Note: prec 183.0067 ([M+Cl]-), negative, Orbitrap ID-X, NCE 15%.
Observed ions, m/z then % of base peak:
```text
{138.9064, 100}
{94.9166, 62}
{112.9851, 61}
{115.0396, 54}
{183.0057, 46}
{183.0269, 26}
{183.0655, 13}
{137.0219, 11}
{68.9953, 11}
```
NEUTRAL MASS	148.0372
PRECURSOR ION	C5H8ClO5-
FRAGMENTS	115.0396 C5H7O3-
FORMULA	C5H8O5
SMILES	O=C1OC(CO)C(O)C1O
NAME	D-Ribono-1,4-lactone
REPORTED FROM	Austrocedrus chilensis
